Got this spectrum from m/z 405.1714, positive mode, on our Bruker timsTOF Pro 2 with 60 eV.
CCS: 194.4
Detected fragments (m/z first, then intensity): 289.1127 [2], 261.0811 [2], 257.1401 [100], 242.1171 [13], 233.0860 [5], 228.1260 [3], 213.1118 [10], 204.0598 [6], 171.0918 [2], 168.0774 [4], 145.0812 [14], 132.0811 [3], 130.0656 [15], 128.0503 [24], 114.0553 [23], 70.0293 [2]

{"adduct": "[M+H]+", "formula": "C18H24N6O3S", "smiles": "CCc1ccccc1-n1c(SCC(=O)NC(=O)NC)nnc1N1CCOCC1"}
